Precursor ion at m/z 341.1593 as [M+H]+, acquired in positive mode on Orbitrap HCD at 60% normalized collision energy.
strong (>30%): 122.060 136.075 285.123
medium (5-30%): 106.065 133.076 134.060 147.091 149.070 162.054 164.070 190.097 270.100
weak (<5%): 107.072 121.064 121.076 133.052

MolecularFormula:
C18H20N4O3
Assigned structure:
COc1ccc(NC(=O)Cn2c(C)cc(-c3nnc(C)o3)c2C)cc1
